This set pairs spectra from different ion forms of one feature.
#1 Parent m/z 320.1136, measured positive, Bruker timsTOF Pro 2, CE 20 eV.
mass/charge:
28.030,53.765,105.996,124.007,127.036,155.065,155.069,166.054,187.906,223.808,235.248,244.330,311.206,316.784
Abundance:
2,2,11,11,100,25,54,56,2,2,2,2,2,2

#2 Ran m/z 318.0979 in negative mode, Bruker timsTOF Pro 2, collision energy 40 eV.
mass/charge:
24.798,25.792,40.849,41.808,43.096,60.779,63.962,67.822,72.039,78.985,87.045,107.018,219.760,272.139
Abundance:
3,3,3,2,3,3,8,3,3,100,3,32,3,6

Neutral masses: 319.1063 from 320.1136 as [M+H]+; 319.1052 from 318.0979 as [M-H]-.
What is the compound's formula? C14H19F2NO3S
What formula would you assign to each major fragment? from the [M-H]- precursor, 107.018 C3H7O2S-; 78.985 CH3O2S-; 63.962 O2S-
Annotation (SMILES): CCC(NC(=O)CS(=O)(=O)C(C)C)c1cc(F)ccc1F
Name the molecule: N-[1-(2,5-difluorophenyl)propyl]-2-(propane-2-sulfonyl)acetamide
